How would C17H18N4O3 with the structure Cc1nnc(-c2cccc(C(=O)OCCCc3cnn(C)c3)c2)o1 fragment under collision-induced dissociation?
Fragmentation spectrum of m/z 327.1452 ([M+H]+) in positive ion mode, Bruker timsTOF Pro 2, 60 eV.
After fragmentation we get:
[163.0522, 0.029]
[162.0555, 0.027]
[159.0560, 0.038]
[149.0246, 0.152]
[123.0922, 0.047]
[121.0293, 0.104]
[118.0296, 0.075]
[102.0471, 0.034]
[96.0820, 0.035]
[95.0609, 1.000]
[90.0348, 0.196]
[83.0611, 0.041]
[82.0656, 0.028]
[81.0579, 0.063]
[80.0505, 0.081]
[77.0393, 0.029]
CCS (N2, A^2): 170.6
